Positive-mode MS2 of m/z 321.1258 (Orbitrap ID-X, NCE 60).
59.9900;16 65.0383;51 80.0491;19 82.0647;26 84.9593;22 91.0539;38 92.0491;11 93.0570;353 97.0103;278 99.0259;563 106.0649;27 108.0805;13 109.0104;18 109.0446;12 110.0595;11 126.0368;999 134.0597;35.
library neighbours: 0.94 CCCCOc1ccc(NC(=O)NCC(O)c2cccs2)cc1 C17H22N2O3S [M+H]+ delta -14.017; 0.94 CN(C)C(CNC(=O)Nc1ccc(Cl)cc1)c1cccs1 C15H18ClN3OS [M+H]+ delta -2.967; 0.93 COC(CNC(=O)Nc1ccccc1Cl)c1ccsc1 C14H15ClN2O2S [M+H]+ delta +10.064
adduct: [M+H]+
formula: C16H20N2O3S
fragments: 126.0368 C6H8NS+; 99.0259 C5H7S+; 97.0103 C5H5S+; 93.0570 C6H7N+; 91.0539 C7H7+
groups: alcohol, urea, benzene ring, thiophene
smiles: Cc1ccccc1NC(=O)NCC(OCCO)c1cccs1
